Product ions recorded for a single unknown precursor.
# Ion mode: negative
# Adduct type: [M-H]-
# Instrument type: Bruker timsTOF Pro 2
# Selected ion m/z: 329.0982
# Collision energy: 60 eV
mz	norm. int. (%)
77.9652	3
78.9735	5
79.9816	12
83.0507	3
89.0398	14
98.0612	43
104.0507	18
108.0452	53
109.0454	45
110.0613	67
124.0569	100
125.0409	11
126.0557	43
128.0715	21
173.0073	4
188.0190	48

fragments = 188.0190 C7H7FNO2S-, 126.0557 C6H8NO2-, 110.0613 C6H8NO-, 109.0454 C7H6F-, 108.0452 C6H6NO-
formula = C14H19FN2O4S
rdbe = 6
groups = amide; sulfonamide; benzene ring; aryl fluoride
name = 4-[(3-fluoro-4-methylbenzenesulfonamido)methyl]oxane-4-carboxamide
smiles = Cc1ccc(S(=O)(=O)NCC2(C(N)=O)CCOCC2)cc1F
